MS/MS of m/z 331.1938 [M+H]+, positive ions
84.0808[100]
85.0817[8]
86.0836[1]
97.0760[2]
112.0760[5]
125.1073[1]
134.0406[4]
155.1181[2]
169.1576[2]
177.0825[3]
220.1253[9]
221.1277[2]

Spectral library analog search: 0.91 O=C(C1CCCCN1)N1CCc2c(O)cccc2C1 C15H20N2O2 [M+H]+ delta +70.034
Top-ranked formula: C18H23FN4O
Precursor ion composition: C18H24FN4O+
Substructures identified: lactam, tertiary amine, nitrile, benzene ring, piperazine, aryl fluoride
2D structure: N#Cc1ccc(CN2CCN(C3CCCCNC3=O)CC2)cc1F
Instrument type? Bruker timsTOF Pro 2
Energy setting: 40 eV
CCS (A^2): 185.6
